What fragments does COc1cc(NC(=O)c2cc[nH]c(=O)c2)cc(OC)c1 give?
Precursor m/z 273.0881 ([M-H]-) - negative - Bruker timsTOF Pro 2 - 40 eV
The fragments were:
| mass | I | ion |
| ----- | ----- | ----- |
| 93.022 | 47 | C5H3NO- |
| 94.030 | 999 | C5H4NO- |
| 133.018 | 90 |  |
| 149.012 | 112 |  |
| 164.037 | 448 | C8H6NO3- |
| 215.046 | 212 | C11H7N2O3- |
| 229.058 | 36 |  |
| 242.031 | 98 | C12H6N2O4- |
